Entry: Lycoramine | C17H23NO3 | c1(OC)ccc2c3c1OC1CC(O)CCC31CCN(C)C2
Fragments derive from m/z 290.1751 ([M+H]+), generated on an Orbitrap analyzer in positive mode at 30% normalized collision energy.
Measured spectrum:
major (> 30 %) | 44.049; 189.091; 215.107; 233.117; 290.175
moderate (5–30 %) | 58.065; 153.115; 187.112; 272.165
minor (≤ 5 %) | 173.096; 247.133
